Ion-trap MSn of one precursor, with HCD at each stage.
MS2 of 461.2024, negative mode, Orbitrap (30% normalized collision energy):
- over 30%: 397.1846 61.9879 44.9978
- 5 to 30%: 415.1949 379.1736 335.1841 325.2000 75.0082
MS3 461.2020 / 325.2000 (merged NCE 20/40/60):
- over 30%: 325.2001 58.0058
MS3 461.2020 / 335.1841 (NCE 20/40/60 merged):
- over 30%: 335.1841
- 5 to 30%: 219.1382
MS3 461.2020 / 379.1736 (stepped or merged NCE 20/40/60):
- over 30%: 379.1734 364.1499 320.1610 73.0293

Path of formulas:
C21H33O11-, minus C3H4O6 gives C18H29O5-
C21H33O11-, minus C2H6O6 gives C19H27O5-
C21H33O11-, minus CH6O4 gives C20H27O7-
1. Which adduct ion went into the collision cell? [M+HCOO]-
2. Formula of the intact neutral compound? C20H32O9
3. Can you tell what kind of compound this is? Terpene lactones
4. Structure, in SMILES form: CC1C(O)C(O)C2C3(C)C(O)C(O)CC(C)(O)C3CC3OC(=O)C(O)C1(O)C32C
